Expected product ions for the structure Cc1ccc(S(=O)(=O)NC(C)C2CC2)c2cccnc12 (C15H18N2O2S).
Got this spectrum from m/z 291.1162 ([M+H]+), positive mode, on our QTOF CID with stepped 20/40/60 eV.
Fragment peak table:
115.0548 / 5; 117.0579 / 6; 130.0654 / 3; 142.0657 / 30; 143.0736 / 100; 158.0603 / 2; 159.0680 / 3; 160.0753 / 4; 223.0542 / 99; 225.0515 / 6; 291.1168 / 53
CCS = 167.9
